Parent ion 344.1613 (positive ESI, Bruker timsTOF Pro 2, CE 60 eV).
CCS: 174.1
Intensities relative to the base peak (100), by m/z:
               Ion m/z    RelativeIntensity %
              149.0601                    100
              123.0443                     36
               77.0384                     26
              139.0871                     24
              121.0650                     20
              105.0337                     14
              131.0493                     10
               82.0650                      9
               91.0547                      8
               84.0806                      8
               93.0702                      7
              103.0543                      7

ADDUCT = [M+H]+
NEUTRAL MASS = 343.1532
FORMULA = C18H21N3O4
PRECURSOR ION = C18H22N3O4+
NAME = 2-(2,3-dihydro-1,4-benzodioxin-6-yl)-1-[3-(3-methyl-1,2,4-oxadiazol-5-yl)piperidin-1-yl]ethan-1-one
SMILES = Cc1noc(C2CCCN(C(=O)Cc3ccc4c(c3)OCCO4)C2)n1
